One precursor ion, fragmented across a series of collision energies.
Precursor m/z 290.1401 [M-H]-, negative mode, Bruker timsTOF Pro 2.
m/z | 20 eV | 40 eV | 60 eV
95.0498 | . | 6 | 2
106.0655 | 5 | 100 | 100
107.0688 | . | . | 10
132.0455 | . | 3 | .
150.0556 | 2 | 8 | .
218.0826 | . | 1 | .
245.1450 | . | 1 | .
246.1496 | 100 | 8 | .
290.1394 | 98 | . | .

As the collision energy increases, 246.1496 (C15H20NO2-) gives way to 106.0655 (C7H8N-) as the dominant ion.
- Assign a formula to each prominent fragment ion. 246.1496 C15H20NO2-, 106.0655 C7H8N-
- Elemental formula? C16H21NO4
- Inferred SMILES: Cc1cc(NC(=O)C2C(C)OC(C)C2C)ccc1C(=O)O
